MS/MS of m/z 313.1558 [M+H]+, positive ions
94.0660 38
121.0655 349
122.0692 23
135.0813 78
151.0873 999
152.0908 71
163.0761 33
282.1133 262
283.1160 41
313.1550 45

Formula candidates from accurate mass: C18H20N2O3 (+3.6 ppm), C8H18F2N8O3 (+4.9 ppm), C13H29ClN2S2 (+7.9 ppm); 36 CHNOPSFCl formulas within 10 ppm. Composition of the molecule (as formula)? C18H20N2O3. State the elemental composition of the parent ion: C18H21N2O3+. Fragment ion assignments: 282.1133 C17H16NO3+, 163.0761 C10H11O2+, 151.0873 C8H11N2O+, 135.0813 C9H11O+, 121.0655 C8H9O+, 94.0660 C6H8N+. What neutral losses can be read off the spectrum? CH5N (methylamine) to 282.1133. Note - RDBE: 10. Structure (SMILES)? C(CC(=O)Nc1cccc(C(=O)NC)c1)c1ccccc1OC. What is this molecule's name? 3-[3-(2-methoxyphenyl)propanamido]-N-methylbenzamide. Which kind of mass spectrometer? Bruker timsTOF Pro 2. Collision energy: 20 eV. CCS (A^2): 178.9.
